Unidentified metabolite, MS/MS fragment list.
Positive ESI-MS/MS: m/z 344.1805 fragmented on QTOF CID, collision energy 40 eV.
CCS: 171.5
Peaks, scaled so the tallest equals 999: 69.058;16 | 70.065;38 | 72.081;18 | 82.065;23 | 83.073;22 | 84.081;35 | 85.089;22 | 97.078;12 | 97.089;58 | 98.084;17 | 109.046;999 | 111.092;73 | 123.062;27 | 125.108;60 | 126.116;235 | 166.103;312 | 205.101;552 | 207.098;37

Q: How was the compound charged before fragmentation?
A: [M+H]+
Q: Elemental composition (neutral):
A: C16H26FN3O2S
Q: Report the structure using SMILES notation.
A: CC1CN(CCN(C)Cc2ccc(F)cc2)CCN1S(C)(=O)=O
